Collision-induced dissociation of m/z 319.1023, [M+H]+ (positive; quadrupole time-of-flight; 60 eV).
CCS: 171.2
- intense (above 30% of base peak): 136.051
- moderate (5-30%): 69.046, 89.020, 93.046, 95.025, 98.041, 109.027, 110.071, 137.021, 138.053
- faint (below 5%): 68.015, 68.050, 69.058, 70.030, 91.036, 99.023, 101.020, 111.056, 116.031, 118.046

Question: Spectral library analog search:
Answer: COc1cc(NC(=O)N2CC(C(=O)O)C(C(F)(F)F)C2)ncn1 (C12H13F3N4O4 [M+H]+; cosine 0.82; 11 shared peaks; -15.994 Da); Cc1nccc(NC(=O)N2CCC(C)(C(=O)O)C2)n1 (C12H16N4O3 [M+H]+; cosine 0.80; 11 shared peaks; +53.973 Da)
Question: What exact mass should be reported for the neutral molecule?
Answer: 318.0940
Question: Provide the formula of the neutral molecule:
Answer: C12H13F3N4O3
Question: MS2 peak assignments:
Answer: 138.053 C5H7F3N+; 137.021 C5H4F3O+; 109.027 C4H4F3+
Question: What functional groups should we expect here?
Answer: carboxylic acid; urea; pyrrolidine; pyrimidine; trifluoromethyl
Question: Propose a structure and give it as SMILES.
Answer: Cc1nccc(NC(=O)N2CC(C(=O)O)C(C(F)(F)F)C2)n1
